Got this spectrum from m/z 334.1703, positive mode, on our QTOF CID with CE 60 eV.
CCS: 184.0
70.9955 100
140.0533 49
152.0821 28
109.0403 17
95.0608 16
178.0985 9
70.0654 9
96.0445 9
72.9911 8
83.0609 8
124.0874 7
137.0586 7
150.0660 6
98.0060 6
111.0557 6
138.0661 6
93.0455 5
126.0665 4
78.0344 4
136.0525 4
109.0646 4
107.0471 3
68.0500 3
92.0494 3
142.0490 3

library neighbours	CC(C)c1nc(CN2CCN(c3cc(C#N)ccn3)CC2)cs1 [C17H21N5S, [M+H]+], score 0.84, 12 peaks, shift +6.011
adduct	[M+H]+
candidate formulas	C16H23N5OS (+2.1 ppm), C14H25FN3O3P (+3.8 ppm), C10H25F2N5O3S (-4.8 ppm), C16H20FN5O2 (+8.8 ppm); 33 CHNOPSFCl formulas within 10 ppm
formula	C16H23N5OS
groups	methoxy, tertiary amine, piperazine, thiazole, pyrimidine
smiles	COc1ccnc(N2CCN(Cc3csc(C(C)C)n3)CC2)n1
